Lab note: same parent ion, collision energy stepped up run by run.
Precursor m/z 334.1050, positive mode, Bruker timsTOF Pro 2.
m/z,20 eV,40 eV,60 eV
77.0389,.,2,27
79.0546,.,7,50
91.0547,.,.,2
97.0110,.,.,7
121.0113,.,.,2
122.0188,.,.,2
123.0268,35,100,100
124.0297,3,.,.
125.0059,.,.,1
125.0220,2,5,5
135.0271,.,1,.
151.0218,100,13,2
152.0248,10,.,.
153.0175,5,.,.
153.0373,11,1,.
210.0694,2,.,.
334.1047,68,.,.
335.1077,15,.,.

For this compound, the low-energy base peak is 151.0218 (C8H7OS+) and the high-energy base peak is 123.0268 (C7H7S+).
{"adduct": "[M+H]+", "fragments": "153.0373 C8H9OS+, 151.0218 C8H7OS+, 123.0268 C7H7S+", "formula": "C16H19N3OS2", "smiles": "Cc1csc(N2CCN(C(=O)c3sccc3C3CC3)CC2)n1"}
